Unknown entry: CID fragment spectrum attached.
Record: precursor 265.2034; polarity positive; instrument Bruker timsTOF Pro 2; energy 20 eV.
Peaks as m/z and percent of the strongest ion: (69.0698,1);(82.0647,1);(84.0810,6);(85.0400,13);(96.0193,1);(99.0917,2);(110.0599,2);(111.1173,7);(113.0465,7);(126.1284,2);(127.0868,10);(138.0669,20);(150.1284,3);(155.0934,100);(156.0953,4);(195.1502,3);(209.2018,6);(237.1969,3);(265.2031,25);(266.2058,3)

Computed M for [M+H]+: 265.2034 - 1.0073 = 264.1961
Within 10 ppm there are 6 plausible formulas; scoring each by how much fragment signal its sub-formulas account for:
C11H25FN4O2 -0.1 ppm, 9%
C12H29N2O2P -2.0 ppm, 9%
C14H24N4O +4.2 ppm, 96%
C11H28N4OS -8.6 ppm, 9%
Most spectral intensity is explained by C14H24N4O; it sits at +4.2 ppm with RDBE 5.
Fragment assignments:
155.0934 C6H11N4O+, loss of C8H14
138.0669 C6H8N3O+, loss of C8H17N
113.0465 C3H5N4O+, loss of C11H20
111.1173 C8H15+, loss of C6H10N4O
84.0810 C5H10N+, loss of C9H15N3O
Candidate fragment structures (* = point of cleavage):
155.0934 *NC(=O)c1cn(C(C)C)nn1
138.0669 *C(=O)c1cn(C(C)C)nn1
113.0465 *NC(=O)c1cn(*)nn1
111.1173 *C1CCCC(C)(C)C1
Pretty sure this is CC(C)n1cc(C(=O)NC2CCCC(C)(C)C2)nn1 - formula checks out as C14H24N4O.
